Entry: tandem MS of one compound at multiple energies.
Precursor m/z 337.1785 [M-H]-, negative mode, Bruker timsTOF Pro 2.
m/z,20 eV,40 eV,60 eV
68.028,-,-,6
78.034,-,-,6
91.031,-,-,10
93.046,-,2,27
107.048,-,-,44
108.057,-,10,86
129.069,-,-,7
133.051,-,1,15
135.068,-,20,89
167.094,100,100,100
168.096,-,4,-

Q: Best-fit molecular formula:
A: C18H22N6O
Q: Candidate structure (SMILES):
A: COC1CN(Cc2cn[nH]c2-c2cccc(C)c2)CC1c1c[nH]nn1
